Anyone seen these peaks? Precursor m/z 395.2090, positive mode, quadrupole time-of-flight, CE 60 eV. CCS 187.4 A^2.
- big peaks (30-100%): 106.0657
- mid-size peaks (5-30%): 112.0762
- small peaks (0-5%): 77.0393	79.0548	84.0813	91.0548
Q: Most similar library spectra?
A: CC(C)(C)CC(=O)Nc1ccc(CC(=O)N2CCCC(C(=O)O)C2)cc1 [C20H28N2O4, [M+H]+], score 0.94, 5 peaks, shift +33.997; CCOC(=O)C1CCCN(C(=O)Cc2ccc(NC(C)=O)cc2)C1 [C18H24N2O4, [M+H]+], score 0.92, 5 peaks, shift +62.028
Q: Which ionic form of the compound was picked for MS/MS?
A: [M+H]+
Q: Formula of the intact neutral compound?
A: C22H26N4O3
Q: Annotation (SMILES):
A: NC(=O)Nc1ccc(CNC(=O)C2CCCN(C(=O)Cc3ccccc3)C2)cc1
